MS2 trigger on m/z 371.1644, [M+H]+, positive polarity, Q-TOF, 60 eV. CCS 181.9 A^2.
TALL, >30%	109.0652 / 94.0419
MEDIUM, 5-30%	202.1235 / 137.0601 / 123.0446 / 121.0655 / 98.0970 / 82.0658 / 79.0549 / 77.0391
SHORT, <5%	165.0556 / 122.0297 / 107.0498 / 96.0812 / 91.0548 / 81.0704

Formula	C17H26N2O5S
Smiles	COc1cccc(C(C(=O)O)N2CCCC(CN(C)S(C)(=O)=O)C2)c1
